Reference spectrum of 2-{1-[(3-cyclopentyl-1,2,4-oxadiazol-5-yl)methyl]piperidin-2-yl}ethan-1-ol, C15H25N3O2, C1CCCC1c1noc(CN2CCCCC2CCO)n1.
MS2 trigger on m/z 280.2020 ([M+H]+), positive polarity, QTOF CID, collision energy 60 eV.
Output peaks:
high [over 30%] at m/z 98.0968.
mid [5 to 30%] at m/z 70.0661.
low [up to 5%] at m/z 96.0814.
CCS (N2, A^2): 171.0
